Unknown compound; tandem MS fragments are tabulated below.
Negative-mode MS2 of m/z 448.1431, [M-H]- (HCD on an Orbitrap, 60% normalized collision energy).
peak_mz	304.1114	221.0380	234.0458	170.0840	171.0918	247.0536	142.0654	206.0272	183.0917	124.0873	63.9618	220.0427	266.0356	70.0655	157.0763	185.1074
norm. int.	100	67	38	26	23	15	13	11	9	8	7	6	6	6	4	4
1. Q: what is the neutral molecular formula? C23H23N5O3S
2. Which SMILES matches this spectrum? CC1=C(c2ccccc2)S(=O)(=O)N=C1N1CCCN(C(=O)Nc2cccc(C#N)c2)CC1
3. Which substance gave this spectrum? N-(3-CYANOPHENYL)-4-(4-METHYL-1,1-DIOXIDO-5-PHENYL-3-ISOTHIAZOLYL)-1,4-DIAZEPANE-1-CARBOXAMIDE
